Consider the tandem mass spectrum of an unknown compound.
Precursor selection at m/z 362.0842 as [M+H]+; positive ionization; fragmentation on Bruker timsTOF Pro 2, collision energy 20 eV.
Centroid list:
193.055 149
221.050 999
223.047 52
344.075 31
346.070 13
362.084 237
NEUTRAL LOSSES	H2O (water) to 344.075
FORMULA	C16H16ClN5OS
SMILES	c1c(NC(=O)CSc2nnc3nc(C)cc(C)n23)ccc(C)c1Cl
